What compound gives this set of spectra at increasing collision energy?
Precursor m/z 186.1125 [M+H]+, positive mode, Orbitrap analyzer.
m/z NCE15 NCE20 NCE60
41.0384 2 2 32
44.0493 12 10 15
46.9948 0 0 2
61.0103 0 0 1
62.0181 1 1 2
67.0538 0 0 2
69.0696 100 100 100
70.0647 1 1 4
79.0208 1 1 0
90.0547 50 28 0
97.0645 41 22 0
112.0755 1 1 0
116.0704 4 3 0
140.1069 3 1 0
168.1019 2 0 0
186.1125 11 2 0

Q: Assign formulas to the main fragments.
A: 97.0645 C6H9O+, 90.0547 C3H8NO2+, 69.0696 C5H9+, 44.0493 C2H6N+, 41.0384 C3H5+
Q: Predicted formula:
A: C9H15NO3
Q: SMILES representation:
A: O=C(O)C(C)NC(=O)C1CCCC1
